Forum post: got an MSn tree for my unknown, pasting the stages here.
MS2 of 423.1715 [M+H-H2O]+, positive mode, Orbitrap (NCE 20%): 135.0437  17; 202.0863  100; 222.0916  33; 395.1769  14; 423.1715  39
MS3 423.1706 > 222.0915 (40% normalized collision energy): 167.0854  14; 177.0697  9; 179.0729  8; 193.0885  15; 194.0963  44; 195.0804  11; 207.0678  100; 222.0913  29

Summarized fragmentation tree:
C27H23N2O3+ -(C12H11NO2)-> C15H12NO+
Elemental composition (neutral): C27H24N2O4
Elucidated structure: COc1ccc(-c2nc(CN3C(=O)C(O)(c4ccc(C)cc4)c4ccccc43)c(C)o2)cc1
